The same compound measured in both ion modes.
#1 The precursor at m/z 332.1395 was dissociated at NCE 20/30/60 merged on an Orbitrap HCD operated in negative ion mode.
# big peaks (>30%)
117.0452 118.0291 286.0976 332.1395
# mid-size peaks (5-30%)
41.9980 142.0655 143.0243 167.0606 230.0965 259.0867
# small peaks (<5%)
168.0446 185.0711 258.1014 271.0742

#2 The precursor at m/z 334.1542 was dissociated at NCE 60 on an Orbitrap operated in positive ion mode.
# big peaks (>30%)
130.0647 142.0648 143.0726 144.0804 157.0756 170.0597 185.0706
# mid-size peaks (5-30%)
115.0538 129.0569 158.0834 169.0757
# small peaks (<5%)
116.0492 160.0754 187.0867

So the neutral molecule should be 333.1468 from 332.1395 as [M-H]-; 333.1469 from 334.1542 as [M+H]+.
Empirical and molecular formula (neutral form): C20H19N3O2
Give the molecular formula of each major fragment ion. from the [M+H]+ precursor, 185.0706 C11H9N2O+, 157.0756 C10H9N2+, 144.0804 C10H10N+, 143.0726 C10H9N+, 142.0648 C10H8N+
Which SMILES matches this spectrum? c1(C=NNC(=O)c2cc3ccccc3nc2C)ccccc1OCC
